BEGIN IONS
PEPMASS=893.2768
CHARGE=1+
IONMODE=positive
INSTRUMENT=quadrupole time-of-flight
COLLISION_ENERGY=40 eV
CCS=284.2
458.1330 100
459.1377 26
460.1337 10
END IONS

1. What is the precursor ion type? [2M+Na]+
2. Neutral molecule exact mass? 435.1440
3. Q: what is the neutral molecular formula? C18H24F3N3O4S
4. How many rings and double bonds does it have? 7
